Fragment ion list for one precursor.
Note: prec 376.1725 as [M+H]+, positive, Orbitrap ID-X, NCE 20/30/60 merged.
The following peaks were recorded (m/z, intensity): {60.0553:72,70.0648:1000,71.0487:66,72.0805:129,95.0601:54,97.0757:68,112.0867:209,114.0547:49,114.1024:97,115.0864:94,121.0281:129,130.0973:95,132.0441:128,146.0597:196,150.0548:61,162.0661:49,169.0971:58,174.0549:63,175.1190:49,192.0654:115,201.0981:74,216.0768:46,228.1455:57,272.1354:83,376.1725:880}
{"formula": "C16H21N7O4", "smiles": "NC(N)=NCCCC(NC(=O)CCn1nnc2ccccc2c1=O)C(=O)O"}
